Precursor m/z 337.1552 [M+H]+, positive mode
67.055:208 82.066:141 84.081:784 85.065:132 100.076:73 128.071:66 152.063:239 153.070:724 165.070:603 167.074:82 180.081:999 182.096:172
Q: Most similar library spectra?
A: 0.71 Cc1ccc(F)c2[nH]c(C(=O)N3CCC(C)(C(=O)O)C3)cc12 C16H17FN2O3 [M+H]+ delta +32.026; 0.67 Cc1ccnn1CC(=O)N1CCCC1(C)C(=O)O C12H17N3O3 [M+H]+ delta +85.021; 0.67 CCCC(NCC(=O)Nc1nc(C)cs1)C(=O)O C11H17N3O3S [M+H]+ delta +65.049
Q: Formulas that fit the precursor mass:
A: C20H20N2O3 (+1.6 ppm), C17H27ClF2S (-3.2 ppm), C8H20F4N8S (+3.4 ppm), C12H24F4N2O2S (-4.6 ppm), C12H25ClN6OS (-5.9 ppm); 51 CHNOPSFCl formulas within 10 ppm
Q: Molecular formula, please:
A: C20H20N2O3
Q: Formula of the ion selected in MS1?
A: C20H21N2O3+
Q: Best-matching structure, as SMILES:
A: O=C(Nc1ccc2c(c1)Cc1ccccc1-2)C(=O)N1CCCC1CO
Q: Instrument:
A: Bruker timsTOF Pro 2
Q: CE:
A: 60 eV
Q: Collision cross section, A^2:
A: 188.4
